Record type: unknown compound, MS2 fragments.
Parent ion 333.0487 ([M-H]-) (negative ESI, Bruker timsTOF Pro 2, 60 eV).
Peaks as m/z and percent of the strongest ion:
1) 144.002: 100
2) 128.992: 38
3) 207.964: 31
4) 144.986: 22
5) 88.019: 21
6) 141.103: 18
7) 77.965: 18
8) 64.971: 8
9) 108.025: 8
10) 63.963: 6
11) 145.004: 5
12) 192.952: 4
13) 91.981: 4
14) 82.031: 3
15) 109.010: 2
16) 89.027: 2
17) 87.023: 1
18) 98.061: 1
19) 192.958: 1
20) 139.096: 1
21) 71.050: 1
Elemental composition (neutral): C13H16ClFN2O3S. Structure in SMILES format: CN1CCC(CNS(=O)(=O)c2cc(F)cc(Cl)c2)CC1=O.
